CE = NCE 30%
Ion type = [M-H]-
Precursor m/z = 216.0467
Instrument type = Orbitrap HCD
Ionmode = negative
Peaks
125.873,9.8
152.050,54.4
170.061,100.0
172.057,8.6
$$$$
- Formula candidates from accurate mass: C12H8FNO2 (+0.3 ppm), C4H10ClF2N5O (-1.0 ppm), C7H11F4NS (-3.9 ppm), C6H14Cl2FN3 (-4.2 ppm), C9H9F2NO3 (-4.9 ppm); 7 CHNOPSFCl formulas within 5 ppm
- Determine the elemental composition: C12H8FNO2
- Can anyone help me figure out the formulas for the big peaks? 172.057 C11H7FN-; 152.050 C11H6N-
- Give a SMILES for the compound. O=C(O)c1ccc(-c2ccncc2)c(F)c1
- Compound: 3-fluoro-4-(pyridin-4-yl)benzoic acid
